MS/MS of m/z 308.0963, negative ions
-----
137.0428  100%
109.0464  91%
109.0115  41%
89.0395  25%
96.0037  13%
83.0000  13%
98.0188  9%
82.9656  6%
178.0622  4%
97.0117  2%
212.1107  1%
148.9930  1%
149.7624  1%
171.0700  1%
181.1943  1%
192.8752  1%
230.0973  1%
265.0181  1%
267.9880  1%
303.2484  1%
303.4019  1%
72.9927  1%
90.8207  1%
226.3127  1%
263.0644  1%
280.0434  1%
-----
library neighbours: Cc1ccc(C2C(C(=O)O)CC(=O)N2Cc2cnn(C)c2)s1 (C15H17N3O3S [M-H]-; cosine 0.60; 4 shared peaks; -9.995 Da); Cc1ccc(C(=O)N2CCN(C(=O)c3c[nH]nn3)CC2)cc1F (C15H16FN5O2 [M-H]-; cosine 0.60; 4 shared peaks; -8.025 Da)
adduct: [M-H]-
neutral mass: 309.1035
candidate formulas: C15H19NO4S (+0.3 ppm), C8H14ClF2N9 (+2.3 ppm), C16H12FN5O (+3.2 ppm), C12H18ClF2N3O2 (-6.4 ppm), C11H15N7O2S (+9.0 ppm); 41 CHNOPSFCl formulas within 10 ppm
formula: C15H19NO4S
smiles: O=C(c1csc2c1CCCC2)N1CCOCC1CC(=O)O
name: 2-[4-(4,5,6,7-tetrahydro-1-benzothiophene-3-carbonyl)morpholin-3-yl]acetic acid
instrument: Bruker timsTOF Pro 2
collision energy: 60 eV
ccs: 181.3
